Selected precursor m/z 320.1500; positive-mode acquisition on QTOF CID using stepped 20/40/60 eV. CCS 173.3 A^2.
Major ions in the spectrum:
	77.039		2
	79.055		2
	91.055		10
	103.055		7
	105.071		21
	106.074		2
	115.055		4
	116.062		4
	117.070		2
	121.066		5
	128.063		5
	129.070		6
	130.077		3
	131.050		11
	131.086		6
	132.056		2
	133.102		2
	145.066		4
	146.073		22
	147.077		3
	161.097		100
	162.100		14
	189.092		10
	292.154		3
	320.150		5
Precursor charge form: [M+H]+. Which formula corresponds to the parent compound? C17H21NO5. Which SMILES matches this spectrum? COc1cc(C2(C(=O)N3CCOC(C(=O)O)C3)CC2)ccc1C.
